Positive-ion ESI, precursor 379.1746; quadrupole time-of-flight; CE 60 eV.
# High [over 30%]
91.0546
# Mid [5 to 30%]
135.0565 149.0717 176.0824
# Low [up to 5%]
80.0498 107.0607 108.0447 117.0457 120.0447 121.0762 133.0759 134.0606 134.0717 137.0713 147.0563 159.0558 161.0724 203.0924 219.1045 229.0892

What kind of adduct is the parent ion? [M+H]+
Formula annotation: C19H21F3N4O
Proposed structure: Cc1oc2nc(CN(CCC(F)(F)F)Cc3ccccc3)nc(N)c2c1C
